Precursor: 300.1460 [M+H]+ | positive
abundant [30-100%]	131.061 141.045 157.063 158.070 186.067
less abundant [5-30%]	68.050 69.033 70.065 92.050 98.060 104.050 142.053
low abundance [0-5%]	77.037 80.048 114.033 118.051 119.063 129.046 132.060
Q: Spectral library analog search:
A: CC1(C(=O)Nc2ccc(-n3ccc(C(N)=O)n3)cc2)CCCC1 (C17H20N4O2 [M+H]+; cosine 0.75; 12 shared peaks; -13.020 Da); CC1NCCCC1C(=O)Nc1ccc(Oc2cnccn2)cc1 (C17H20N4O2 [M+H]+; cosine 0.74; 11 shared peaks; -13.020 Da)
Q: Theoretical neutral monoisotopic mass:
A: 299.1382
Q: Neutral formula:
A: C15H17N5O2
Q: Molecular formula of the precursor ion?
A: C15H18N5O2+
Q: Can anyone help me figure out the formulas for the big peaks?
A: 186.067 C10H8N3O+, 141.045 C9H5N2+, 131.061 C8H7N2+
Q: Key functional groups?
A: amide, secondary amine, benzene ring, pyrrolidine, pyrazole
Q: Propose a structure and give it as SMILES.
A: NC(=O)c1ccn(-c2ccccc2NC(=O)C2CCNC2)n1
Q: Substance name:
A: 1-{2-[(3S)-pyrrolidine-3-amido]phenyl}-1H-pyrazole-3-carboxamide
Q: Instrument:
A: Bruker timsTOF Pro 2
Q: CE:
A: 60 eV
Q: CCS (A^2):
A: 164.3
